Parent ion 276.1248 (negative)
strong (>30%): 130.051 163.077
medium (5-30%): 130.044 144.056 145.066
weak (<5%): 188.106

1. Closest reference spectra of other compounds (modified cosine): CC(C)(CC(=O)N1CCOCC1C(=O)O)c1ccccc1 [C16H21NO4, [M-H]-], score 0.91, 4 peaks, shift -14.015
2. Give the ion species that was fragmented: [M-H]-
3. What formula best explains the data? C15H19NO4
4. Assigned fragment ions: 145.066 C10H9O-; 130.051 C5H8NO3-; 130.044 C9H6O-
5. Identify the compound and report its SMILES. CC(CC(=O)N1CCOCC1C(=O)O)c1ccccc1
6. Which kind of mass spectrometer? Bruker timsTOF Pro 2
7. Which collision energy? 60 eV
